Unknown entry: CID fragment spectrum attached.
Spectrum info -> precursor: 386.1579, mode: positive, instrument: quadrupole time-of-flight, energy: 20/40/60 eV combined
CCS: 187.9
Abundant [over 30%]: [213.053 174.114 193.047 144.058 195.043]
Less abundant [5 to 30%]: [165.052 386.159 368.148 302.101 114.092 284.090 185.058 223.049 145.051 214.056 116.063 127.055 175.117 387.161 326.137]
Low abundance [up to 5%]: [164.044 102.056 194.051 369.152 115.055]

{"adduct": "[M+H]+", "neutral_losses": "H2O (water) to 368.148, C2H4O2 (acetic acid) to 326.137", "formula": "C19H22F3NO4", "smiles": "O=C(O)CCN(C(=O)C1CC1c1cccc(C(F)(F)F)c1)C1CCOCC1"}
